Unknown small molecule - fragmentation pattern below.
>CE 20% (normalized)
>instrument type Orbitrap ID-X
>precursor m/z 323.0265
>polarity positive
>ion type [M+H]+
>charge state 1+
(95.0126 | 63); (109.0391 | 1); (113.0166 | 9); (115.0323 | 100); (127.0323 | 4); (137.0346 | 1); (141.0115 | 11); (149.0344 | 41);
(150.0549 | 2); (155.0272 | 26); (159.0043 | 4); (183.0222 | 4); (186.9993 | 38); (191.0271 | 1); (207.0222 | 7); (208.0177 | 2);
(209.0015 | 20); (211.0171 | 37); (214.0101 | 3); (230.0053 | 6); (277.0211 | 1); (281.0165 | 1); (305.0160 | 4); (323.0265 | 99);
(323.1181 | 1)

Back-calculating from [M+H]+, 323.0265 - 1.0073 yields a neutral mass of 322.0192 Da.
Against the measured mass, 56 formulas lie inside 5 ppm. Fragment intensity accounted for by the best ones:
C11H12ClFN2O4S +0.6 ppm, 98%
C12H10N4O3S2 -0.6 ppm, 100%
C10H12FN2O5PS +1.1 ppm, 87%
C9H8F2N4O5S +2.7 ppm, 87%
Fragment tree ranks C12H10N4O3S2 first (-0.6 ppm, RDBE 10).
Breaking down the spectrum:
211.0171 C8H7N2O3S+, loss of C4H4N2S
209.0015 C8H5N2O3S+, loss of C4H6N2S
186.9993 C6H7N2OS2+, loss of C6H4N2O2
155.0272 C6H7N2OS+, loss of C6H4N2O2S
141.0115 C5H5N2OS+, loss of C7H6N2O2S
115.0323 C4H7N2S+, loss of C8H4N2O3S
113.0166 C4H5N2S+, loss of C8H6N2O3S
So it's Cc1csc(NC(=O)CSc2nnc(-c3ccco3)o2)n1, which fits C12H10N4O3S2.
